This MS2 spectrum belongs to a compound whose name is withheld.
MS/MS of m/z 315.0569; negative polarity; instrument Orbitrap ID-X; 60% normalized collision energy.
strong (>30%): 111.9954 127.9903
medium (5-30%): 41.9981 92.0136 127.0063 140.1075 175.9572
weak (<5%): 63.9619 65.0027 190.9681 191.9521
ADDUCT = [M-H]-
NEUTRAL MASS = 316.0648
PRECURSOR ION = C13H16ClN2O3S-
FRAGMENTS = 190.9681 C5H4ClN2O2S-; 175.9572 C5H3ClNO2S-; 140.1075 C8H14NO-; 111.9954 C5H3ClN-; 41.9981 CNO-
DIAGNOSTIC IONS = 41.9981 = cyanate
FORMULA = C13H17ClN2O3S
SMILES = CC1(C)CCCC1C(=O)NS(=O)(=O)c1cncc(Cl)c1
